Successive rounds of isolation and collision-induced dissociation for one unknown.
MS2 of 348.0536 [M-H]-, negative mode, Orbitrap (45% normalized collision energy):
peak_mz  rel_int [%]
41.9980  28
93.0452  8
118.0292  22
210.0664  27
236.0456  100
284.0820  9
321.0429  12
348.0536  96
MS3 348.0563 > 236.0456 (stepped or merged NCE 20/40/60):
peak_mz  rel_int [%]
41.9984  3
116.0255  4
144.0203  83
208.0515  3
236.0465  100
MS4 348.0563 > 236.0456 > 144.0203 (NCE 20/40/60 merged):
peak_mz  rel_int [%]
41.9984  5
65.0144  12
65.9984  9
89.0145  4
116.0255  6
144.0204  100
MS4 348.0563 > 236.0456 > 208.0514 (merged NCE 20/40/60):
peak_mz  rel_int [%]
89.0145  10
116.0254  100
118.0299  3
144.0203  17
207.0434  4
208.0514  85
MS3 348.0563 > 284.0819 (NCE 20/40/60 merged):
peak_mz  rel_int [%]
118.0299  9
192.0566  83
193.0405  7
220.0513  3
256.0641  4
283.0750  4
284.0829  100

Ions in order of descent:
C19H11ClN3O2- -(C6H5Cl)-> C13H6N3O2- -(CO)-> C12H6N3O-
C19H11ClN3O2- -(CHClO)-> C18H10N3O-
1. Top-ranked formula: C19H12ClN3O2
2. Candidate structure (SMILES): O=C(Nc1cncc(-c2nc3ccccc3o2)c1)c1cccc(Cl)c1
